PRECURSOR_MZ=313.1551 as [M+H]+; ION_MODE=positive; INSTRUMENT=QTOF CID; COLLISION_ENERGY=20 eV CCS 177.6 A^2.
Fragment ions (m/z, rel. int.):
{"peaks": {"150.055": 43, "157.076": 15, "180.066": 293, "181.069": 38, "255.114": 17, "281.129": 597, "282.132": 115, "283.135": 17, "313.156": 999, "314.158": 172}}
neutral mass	312.1474
precursor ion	C18H21N2O3+
formula	C18H20N2O3
groups	amide, methoxy, benzene ring, pyridine
name	1-(2-methoxyethyl)-5-(2-methyl-2,3-dihydro-1H-indole-1-carbonyl)-1,2-dihydropyridin-2-one
smiles	COCCn1cc(C(=O)N2c3ccccc3CC2C)ccc1=O
